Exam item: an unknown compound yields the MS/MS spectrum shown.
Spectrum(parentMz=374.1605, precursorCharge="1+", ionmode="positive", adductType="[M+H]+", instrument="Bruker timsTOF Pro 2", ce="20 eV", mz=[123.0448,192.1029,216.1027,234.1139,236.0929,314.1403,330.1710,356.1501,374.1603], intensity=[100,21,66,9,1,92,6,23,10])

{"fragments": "356.1501 C20H22NO5+, 314.1403 C18H20NO4+, 216.1027 C13H14NO2+, 192.1029 C11H14NO2+, 123.0448 C7H7O2+", "neutral_losses": "H2O (water) to 356.1501, C2H4O2 (acetic acid) to 314.1403", "formula": "C20H23NO6", "groups": "carboxylic acid, amide, methoxy, benzene ring, furan", "smiles": "COc1cc2c(cc1OC)C(CC(=O)O)N(C(=O)c1cc(C)oc1C)CC2"}
